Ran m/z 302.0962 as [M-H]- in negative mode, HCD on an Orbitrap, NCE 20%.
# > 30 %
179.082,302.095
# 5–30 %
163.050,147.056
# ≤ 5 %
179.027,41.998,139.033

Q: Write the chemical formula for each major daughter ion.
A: 179.082 C9H11N2O2-, 179.027 C8H7N2OS-, 163.050 C8H7N2O2-, 147.056 C8H7N2O-
Q: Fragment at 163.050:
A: C8H7N2O2-
Q: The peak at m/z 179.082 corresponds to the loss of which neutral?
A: C6H5NS
Q: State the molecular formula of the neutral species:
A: C15H17N3O2S
Q: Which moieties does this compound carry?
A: amide; methoxy; aniline nitrogen; benzene ring; thiophene
Q: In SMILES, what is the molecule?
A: c1(NCC(=O)NN=Cc2sccc2C)ccccc1OC
